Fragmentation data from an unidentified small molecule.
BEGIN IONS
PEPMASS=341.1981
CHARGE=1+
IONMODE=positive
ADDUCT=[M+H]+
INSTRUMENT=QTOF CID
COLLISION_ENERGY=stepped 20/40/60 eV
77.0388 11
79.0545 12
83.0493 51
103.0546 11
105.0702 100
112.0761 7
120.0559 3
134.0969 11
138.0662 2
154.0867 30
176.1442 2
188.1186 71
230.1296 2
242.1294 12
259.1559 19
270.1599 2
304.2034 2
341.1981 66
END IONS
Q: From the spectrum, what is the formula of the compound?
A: C19H24N4O2
Q: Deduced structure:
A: C(Cc1ccccc1)n1nccc1NC(=O)CCNC(=O)C1CC1C
